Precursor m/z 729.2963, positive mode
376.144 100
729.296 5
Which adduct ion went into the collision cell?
[2M+Na]+
Elemental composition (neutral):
C20H20FN3O2
Molecular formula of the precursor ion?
C40H40F2N6NaO4+
MS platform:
Bruker timsTOF Pro 2
Energy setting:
20 eV
CCS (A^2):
247.7
